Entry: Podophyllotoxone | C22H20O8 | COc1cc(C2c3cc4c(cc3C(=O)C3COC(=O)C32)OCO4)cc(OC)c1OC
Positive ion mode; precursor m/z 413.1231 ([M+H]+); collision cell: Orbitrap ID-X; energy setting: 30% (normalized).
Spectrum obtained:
big peaks [>30%]	189.0543, 201.0540, 217.0493, 245.0437
mid-size peaks [5-30%]	169.0853
